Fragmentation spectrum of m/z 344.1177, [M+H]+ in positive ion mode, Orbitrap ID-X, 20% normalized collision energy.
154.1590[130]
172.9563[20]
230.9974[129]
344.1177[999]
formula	C17H23Cl2NO2
precursor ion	C17H24Cl2NO2+
smiles	CC1CCCC(C)N1CC(C)OC(=O)c1ccc(Cl)cc1Cl
name	1-(2,6-dimethylpiperidin-1-yl)propan-2-yl 2,4-dichlorobenzoate
